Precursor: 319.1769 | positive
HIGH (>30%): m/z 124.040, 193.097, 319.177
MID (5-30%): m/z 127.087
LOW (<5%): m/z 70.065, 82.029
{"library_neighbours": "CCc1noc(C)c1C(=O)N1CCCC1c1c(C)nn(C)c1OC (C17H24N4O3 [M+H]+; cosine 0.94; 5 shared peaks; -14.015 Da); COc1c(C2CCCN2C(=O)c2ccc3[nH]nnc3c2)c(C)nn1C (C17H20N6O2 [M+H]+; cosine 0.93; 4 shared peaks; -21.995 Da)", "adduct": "[M+H]+", "formula": "C16H22N4O3", "fragments": "193.097 C10H13N2O2+, 127.087 C6H11N2O+, 124.040 C6H6NO2+, 70.065 C4H8N+", "smiles": "COc1c(C2CCCN2C(=O)c2c(C)noc2C)c(C)nn1C", "instrument": "Bruker timsTOF Pro 2", "collision_energy": "20 eV", "ccs": "176.8"}
